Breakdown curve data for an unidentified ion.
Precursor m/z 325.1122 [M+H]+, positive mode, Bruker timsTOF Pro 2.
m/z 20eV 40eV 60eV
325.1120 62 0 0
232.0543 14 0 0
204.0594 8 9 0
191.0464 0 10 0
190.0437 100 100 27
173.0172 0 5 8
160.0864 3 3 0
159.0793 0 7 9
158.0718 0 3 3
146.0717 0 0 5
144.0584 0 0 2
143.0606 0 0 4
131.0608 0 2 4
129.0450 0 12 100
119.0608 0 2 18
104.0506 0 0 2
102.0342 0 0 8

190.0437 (C9H8N3S+) is most intense at low collision energy but is overtaken by 129.0450 (C8H5N2+) at high collision energy.
Exercise: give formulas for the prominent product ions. 232.0543 C11H10N3OS+; 190.0437 C9H8N3S+; 129.0450 C8H5N2+
Which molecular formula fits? C17H16N4OS
Give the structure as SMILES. Nc1nc(CSCC(=O)Nc2ccccc2)nc2ccccc12
